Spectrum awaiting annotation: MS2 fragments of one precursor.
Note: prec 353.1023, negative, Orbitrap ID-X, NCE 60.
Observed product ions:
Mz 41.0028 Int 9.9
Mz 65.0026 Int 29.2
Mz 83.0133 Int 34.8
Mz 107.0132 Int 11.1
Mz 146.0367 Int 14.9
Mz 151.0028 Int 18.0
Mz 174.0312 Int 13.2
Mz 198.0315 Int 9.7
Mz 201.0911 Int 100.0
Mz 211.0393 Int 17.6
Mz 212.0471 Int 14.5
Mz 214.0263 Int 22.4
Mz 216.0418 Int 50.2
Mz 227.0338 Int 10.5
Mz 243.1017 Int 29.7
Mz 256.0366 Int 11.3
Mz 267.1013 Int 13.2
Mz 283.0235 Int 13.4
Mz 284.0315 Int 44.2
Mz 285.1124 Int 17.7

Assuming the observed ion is [M-H]-, M is 353.1023 + 1.0073 = 354.1096 Da.
Only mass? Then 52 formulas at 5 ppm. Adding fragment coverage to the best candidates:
C18H20F2O3S -1.5 ppm, 100%
C20H18O6 -2.2 ppm, 100%
C13H18N6O4S -4.1 ppm, 100%
Candidate C20H18O6 preferred (-2.2 ppm, RDBE 12); candidates such as C18H20F2O3S achieve the same coverage only with more heteroatom kinds.
Proposed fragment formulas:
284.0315 C15H8O6-, loss of C5H9
283.0235 C15H7O6-, loss of C5H10
256.0366 C14H8O5-, loss of C6H9O
151.0028 C7H3O4-, loss of C13H14O2; flavonoid A-ring RDA ion (1,3A-)
107.0132 C6H3O2-, loss of C14H14O4
NP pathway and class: Shikimates and Phenylpropanoids / Isoflavonoids
Natural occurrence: Lupinus albus, Sophora moorcroftiana, Lupinus angustifolius and others
Matched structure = Licoisoflavone A, C20H18O6, c1oc2cc(O)cc(O)c2c(=O)c1-c1ccc(O)c(CC=C(C)C)c1O
